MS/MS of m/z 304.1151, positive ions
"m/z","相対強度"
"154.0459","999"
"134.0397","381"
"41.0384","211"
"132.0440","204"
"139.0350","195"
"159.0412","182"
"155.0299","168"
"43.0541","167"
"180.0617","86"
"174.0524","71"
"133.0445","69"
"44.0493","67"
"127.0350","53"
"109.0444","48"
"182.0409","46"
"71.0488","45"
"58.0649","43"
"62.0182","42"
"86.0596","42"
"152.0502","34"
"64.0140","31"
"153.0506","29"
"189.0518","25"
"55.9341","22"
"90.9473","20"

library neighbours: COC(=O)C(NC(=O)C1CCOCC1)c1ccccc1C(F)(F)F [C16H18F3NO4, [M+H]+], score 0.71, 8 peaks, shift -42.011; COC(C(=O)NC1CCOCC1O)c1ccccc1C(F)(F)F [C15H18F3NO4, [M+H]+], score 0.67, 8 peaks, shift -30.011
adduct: [M+H]+
formula: C14H16F3NO3
precursor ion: C14H17F3NO3+
groups: amide, alcohol, methoxy, benzene ring, trifluoromethyl
smiles: COC(C(=O)NC1CC(O)C1)c1ccccc1C(F)(F)F
instrument: Orbitrap ID-X
collision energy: NCE 60
